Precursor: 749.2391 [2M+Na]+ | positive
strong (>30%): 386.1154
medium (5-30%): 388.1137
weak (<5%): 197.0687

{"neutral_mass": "363.1253", "formula": "C17H21N3O4S", "smiles": "CS(=O)(=O)N1CCCC(C(=O)NCc2cc(-c3ccccc3)no2)C1", "instrument": "Bruker timsTOF Pro 2", "collision_energy": "stepped 20/40/60 eV", "ccs": "255.4"}
